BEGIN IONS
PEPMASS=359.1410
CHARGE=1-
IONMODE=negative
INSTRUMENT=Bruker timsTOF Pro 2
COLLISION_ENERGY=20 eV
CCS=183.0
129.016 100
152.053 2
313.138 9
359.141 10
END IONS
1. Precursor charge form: [M+HCOO]-
2. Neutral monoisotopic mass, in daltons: 314.1442
3. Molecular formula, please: C15H20F2N2O3
4. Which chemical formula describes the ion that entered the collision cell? C16H21F2N2O5-
5. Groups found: alcohol; urea; benzene ring; aryl fluoride
6. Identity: 1-[2-(2,4-difluorophenoxy)ethyl]-3-[2-(1-hydroxycyclobutyl)ethyl]urea
7. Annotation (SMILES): O=C(NCCOc1ccc(F)cc1F)NCCC1(O)CCC1
